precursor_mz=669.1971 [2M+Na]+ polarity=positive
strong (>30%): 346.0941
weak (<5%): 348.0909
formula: C15H18ClN3O3
instrument: Bruker timsTOF Pro 2
collision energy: 60 eV
ccs: 242.6
